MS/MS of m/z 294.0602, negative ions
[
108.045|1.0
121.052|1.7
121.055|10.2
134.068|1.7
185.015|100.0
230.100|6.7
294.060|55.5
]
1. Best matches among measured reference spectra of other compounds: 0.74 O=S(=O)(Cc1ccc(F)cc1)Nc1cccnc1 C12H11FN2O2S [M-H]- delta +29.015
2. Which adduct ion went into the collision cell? [M-H]-
3. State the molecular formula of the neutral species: C14H14FNO3S
4. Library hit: 4-{[(4-fluorophenyl)methanesulfonyl]methyl}-1-methyl-1,2-dihydropyridin-2-one
5. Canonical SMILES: Cn1ccc(CS(=O)(=O)Cc2ccc(F)cc2)cc1=O
6. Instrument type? Bruker timsTOF Pro 2
7. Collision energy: stepped 20/40/60 eV
8. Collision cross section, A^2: 163.8
